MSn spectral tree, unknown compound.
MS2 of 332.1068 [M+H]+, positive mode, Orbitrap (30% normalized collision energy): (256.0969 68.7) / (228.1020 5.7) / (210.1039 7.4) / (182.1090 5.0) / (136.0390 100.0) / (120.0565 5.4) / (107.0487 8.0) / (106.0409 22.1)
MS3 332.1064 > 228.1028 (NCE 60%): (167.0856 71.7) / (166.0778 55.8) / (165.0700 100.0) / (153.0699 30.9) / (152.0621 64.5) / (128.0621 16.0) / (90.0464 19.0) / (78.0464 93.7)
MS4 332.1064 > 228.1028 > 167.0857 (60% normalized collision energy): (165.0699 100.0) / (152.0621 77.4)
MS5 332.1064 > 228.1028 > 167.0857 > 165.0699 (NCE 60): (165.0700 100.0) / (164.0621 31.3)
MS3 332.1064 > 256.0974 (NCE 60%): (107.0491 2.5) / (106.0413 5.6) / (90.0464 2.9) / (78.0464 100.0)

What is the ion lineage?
C16H18N3O3S+ -(C2H4N2OS)-> C14H14NO2+ -(CH3NO2)-> C13H11+ -(H2)-> C13H9+
C16H18N3O3S+ -(CH4N2S)-> C15H14NO3+
Formula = C16H17N3O3S
Name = 2-[4-[(4-nitrophenyl)methoxy]phenyl]ethyl carbamimidothioate
Smiles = c1(COc2ccc(CCSC(=N)N)cc2)ccc([N+](=O)[O-])cc1
